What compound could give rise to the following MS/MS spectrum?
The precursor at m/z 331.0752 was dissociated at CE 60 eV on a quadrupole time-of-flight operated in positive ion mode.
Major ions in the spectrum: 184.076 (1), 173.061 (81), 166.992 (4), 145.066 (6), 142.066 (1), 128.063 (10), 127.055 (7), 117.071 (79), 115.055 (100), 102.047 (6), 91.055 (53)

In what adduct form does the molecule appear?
[M+H]+
Neutral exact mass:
330.0674
Give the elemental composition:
C16H14N2O4S
Can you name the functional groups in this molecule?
carboxylic acid; amide; benzene ring; furan; thiazole
Which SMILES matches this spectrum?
Cc1c(C(=O)NCc2nc(C(=O)O)cs2)oc2c(C)cccc12
